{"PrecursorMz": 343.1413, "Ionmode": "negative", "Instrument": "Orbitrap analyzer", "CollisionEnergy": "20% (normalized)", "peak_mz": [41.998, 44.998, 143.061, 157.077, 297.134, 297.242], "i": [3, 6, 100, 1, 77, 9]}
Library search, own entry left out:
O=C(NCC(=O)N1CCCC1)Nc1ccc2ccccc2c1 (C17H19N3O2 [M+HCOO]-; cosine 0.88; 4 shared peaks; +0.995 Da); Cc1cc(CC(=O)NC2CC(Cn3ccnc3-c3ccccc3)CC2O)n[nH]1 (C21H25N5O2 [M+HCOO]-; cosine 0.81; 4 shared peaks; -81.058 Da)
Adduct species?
[M+HCOO]-
Predicted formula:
C16H18N4O2
Output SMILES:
O=C(NCC(=O)N1CCCC1)Nc1ccc2cnccc2c1
